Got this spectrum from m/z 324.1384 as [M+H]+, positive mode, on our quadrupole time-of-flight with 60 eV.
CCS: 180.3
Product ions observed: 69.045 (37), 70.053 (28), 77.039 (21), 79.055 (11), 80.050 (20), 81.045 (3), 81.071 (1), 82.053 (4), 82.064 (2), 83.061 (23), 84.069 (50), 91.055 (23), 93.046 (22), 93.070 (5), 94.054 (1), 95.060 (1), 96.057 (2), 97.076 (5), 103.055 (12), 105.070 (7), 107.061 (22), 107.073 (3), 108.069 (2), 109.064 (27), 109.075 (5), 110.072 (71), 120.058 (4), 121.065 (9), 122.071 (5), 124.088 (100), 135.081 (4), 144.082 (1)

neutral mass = 323.1304
precursor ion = C15H22N3O3S+
fragments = 124.088 C6H10N3+; 110.072 C5H8N3+; 91.055 C7H7+
diagnostic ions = 77.039 = phenyl
formula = C15H21N3O3S
rdbe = 7
groups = methoxy; aniline nitrogen; sulfonamide; benzene ring; pyrazole
smiles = CCc1nn(C)cc1NS(=O)(=O)c1cc(C)c(OC)cc1C
name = N-(3-ethyl-1-methyl-1H-pyrazol-4-yl)-4-methoxy-2,5-dimethylbenzene-1-sulfonamide
